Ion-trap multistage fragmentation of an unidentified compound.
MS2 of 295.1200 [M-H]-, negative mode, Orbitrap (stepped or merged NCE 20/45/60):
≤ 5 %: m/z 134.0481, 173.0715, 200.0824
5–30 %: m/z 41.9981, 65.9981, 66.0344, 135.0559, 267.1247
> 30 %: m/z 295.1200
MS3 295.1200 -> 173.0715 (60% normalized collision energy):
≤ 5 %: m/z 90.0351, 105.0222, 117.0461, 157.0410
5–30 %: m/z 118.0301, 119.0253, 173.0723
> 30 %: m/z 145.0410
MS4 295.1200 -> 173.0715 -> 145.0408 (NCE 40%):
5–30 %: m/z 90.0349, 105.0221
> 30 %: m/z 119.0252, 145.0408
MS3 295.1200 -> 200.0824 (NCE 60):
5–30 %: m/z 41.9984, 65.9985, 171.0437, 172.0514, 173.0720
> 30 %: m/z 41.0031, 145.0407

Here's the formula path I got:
C16H15N4O2- -(C5H5NO)-> C11H10N3O-
Formula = C16H16N4O2
Smiles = O=C(c1cc(=O)[nH]c(C2CC2)n1)N1CCCc2ncccc21
